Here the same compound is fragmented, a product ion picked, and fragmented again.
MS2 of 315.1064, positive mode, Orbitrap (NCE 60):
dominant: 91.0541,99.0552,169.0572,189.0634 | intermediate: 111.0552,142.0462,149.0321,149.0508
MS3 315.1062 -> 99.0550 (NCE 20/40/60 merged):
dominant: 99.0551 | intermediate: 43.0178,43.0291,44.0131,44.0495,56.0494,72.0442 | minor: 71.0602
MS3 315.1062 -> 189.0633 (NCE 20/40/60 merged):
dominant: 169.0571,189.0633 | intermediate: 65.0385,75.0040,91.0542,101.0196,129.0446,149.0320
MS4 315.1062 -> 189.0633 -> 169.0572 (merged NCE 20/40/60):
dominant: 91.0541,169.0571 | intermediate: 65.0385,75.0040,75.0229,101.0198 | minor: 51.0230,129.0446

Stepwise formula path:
C13H14F3N4O2+ -(C9H7F3N2O)-> C4H7N2O+
C13H14F3N4O2+ -(C5H6N2O2)-> C8H8F3N2+ -(FH)-> C8H7F2N2+
1. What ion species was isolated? [M+H]+
2. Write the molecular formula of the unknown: C13H13F3N4O2
3. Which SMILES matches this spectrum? Cc1cc(NC(=O)Cn2nc(C(F)(F)F)cc2C2CC2)no1
